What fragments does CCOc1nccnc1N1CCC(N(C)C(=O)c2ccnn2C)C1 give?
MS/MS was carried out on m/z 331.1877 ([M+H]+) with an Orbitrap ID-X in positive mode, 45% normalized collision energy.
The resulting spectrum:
97.0393	55	C4H5N2O+
108.0553	57	C5H6N3+
109.0393	952	C5H5N2O+
122.0710	85	C6H8N3+
124.0502	105	C5H6N3O+
124.0866	51	C6H10N3+
135.0550	67	C7H7N2O+
135.0914	55
147.0551	89	C8H7N2O+
152.0816	235	C7H10N3O+
164.0817	999	C8H10N3O+
192.1132	343	C10H14N3O+
